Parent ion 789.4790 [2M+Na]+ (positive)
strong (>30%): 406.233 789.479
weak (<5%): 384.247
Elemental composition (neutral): C20H29N7O. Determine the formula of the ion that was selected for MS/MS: C40H58N14NaO2+. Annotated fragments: 406.233 C20H29N7NaO+. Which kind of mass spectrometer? Bruker timsTOF Pro 2. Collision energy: 20 eV. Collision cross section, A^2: 270.4.
